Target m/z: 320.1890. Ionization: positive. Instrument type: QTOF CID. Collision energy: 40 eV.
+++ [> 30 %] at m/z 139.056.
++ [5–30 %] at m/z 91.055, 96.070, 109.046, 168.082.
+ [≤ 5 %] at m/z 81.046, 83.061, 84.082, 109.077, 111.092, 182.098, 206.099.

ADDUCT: [M+H]+
NEUTRAL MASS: 319.1808
PRECURSOR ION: C16H23FN5O+
DIAGNOSTIC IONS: 109.046 = fluorobenzyl
FORMULA: C16H22FN5O
RDBE: 8
SMILES: CN(C)C1CN(Cc2cc(CO)ccc2F)CC1n1ccnn1
NAME: (3-{[(3R,4S)-3-(dimethylamino)-4-(1H-1,2,3-triazol-1-yl)pyrrolidin-1-yl]methyl}-4-fluorophenyl)methanol
